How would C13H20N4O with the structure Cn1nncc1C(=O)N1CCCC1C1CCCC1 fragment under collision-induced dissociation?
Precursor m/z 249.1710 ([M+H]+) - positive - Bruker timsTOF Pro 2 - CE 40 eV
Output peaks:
mass/charge, height, annotation
79.0555, 0.27, C6H7+
81.0711, 0.97, C6H9+
84.0570, 0.31, C3H6N3+
86.0611, 0.27, C4H8NO+
93.0709, 0.14, C7H9+
95.0864, 0.27, C7H11+
98.0608, 0.10, C5H8NO+
100.0767, 0.37, C5H10NO+
110.0975, 0.08, C7H12N+
121.1019, 0.19, C9H13+
122.0970, 0.24, C8H12N+
138.1285, 0.32, C9H16N+
139.0622, 0.20, C5H7N4O+
148.1127, 0.20, C10H14N+
166.1232, 1.00, C10H16NO+
249.1716, 0.56, C13H21N4O+
